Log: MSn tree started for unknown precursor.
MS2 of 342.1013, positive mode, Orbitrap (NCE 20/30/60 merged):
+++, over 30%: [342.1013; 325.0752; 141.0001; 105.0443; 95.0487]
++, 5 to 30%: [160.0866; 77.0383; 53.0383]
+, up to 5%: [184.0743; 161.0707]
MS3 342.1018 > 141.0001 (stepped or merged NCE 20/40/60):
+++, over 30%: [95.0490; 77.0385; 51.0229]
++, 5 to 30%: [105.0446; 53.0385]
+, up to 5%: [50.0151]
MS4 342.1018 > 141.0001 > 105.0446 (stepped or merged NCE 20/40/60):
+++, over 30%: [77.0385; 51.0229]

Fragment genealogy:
C16H16N5O2S+ -(C10H11N5)-> C6H5O2S+
Ion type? [M+H]+. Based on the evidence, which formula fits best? C16H15N5O2S. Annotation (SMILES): Cc1nc(NC(N)=NS(=O)(=O)c2ccccc2)nc2ccccc12.
